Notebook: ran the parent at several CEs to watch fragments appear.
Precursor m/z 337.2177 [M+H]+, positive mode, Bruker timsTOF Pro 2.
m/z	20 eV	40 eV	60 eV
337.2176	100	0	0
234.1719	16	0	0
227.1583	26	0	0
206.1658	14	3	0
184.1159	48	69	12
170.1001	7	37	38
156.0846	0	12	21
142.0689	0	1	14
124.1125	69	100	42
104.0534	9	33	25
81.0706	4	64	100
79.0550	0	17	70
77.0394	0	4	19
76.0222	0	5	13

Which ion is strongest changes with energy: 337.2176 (C16H29N6S+) at the low end, 81.0706 (C6H9+) at the high end.
{"fragments": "234.1719 C12H20N5+, 227.1583 C12H23N2S+, 184.1159 C10H18NS+, 170.1001 C9H16NS+, 156.0846 C8H14NS+, 142.0689 C7H12NS+, 124.1125 C8H14N+, 104.0534 C4H10NS+", "formula": "C16H28N6S", "smiles": "CC(NCC1(N2CCSCC2)CCCC1)c1nnnn1C1CC1"}
